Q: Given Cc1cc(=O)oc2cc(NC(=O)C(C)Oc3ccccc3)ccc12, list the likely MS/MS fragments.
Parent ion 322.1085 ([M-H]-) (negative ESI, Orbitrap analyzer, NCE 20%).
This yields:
over 30%: 322.1081 [C19H16NO4-], 250.0869 [C16H12NO2-], 175.0395
5 to 30%: 228.0662 [C13H10NO3-], 93.0341 [C6H5O-]
